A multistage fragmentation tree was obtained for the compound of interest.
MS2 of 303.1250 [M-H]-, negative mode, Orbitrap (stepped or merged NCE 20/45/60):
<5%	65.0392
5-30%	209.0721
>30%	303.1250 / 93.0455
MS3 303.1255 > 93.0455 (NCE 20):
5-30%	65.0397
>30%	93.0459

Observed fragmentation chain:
C18H15N4O- -(C13H10N2O)-> C5H5N2-
- Top-ranked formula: C18H16N4O
- Translate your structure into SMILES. c1cnnc(C)c1C(=O)Nc1ccc(Cc2ccncc2)cc1
